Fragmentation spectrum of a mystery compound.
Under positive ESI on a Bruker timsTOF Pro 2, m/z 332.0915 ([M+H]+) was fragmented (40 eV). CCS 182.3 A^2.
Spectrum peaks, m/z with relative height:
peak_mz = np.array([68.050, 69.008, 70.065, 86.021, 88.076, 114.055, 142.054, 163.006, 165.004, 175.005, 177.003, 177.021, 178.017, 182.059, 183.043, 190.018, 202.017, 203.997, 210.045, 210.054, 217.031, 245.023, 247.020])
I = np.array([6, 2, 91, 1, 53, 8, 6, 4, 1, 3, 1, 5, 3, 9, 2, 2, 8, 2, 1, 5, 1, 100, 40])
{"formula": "C15H14ClN5O2", "smiles": "C(#N)c1ccc(-n2ccc(NC(=O)N3CCC(O)C3)n2)c(Cl)c1"}
